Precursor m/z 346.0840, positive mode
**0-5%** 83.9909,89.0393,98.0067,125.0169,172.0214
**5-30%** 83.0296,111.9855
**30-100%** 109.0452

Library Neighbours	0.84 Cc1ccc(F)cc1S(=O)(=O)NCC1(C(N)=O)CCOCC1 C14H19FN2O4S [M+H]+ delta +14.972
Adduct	[M+H]+
Neutral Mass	345.0759
Candidate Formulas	C9H17F5NO5P (+0.8 ppm), C14H14F3N3O2S (+2.4 ppm), C14H17FNO6P (-3.0 ppm); 97 CHNOPSFCl formulas within 10 ppm
Formula	C14H14F3N3O2S
Fragments	111.9855 C4H2NOS+
Groups	amide; primary amine; benzene ring; thiazole; trifluoromethyl
Smiles	CN(Cc1ccccc1OC(F)(F)F)C(=O)c1csc(CN)n1
Name	2-(aminomethyl)-N-methyl-N-{[2-(trifluoromethoxy)phenyl]methyl}-1,3-thiazole-4-carboxamide
Instrument	Bruker timsTOF Pro 2
Collision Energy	60 eV
Ccs	169.4
